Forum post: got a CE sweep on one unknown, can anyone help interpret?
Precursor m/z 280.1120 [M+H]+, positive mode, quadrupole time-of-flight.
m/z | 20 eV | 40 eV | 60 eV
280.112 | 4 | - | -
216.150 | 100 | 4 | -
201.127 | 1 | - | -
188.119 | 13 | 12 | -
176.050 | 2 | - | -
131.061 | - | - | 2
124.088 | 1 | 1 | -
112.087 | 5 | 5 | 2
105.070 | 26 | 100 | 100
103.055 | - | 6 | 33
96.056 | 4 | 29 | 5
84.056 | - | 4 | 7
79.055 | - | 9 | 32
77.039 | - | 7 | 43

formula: C13H17N3O2S
smiles: CCn1c(C)nnc1S(=O)(=O)Cc1ccc(C)cc1
